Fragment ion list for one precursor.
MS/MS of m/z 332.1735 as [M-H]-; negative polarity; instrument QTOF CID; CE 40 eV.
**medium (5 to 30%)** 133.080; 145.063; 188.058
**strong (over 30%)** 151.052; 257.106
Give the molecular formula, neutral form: C16H23N5O3
Name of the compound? 3,5-dimethyl-N-{[(2S,3S)-4-methyl-3-(1-methyl-1H-pyrazol-5-yl)morpholin-2-yl]methyl}-1,2-oxazole-4-carboxamide
Structure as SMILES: Cc1noc(C)c1C(=O)NCC1OCCN(C)C1c1ccnn1C
